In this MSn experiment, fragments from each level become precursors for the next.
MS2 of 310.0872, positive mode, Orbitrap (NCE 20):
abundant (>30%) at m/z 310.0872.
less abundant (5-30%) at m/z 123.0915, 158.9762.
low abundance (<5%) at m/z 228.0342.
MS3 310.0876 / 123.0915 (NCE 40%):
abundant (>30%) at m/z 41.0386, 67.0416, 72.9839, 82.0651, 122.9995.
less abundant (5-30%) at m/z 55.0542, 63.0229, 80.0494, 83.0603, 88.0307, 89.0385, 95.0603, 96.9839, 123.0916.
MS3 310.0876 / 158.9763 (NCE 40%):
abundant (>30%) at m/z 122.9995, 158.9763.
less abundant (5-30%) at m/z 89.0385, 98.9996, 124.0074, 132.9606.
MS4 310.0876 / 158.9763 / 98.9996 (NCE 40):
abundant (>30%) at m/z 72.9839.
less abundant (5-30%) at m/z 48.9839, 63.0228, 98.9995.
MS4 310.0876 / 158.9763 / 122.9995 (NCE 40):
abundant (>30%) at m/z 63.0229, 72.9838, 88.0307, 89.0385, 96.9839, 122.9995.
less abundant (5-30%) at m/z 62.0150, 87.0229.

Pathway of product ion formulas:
C15H18Cl2N3+, minus C8H7Cl2N gives C7H11N2+
C15H18Cl2N3+, minus C8H13N3 gives C7H5Cl2+, minus C2HCl gives C5H4Cl+
C15H18Cl2N3+, minus C8H13N3 gives C7H5Cl2+, minus ClH gives C7H4Cl+
Adduct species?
[M+H]+
MolecularFormula:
C15H17Cl2N3
Proposed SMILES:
Cc1nccn1CC1CN(Cc2ccc(Cl)cc2Cl)C1
Name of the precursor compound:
1-({1-[(2,4-dichlorophenyl)methyl]azetidin-3-yl}methyl)-2-methyl-1H-imidazole
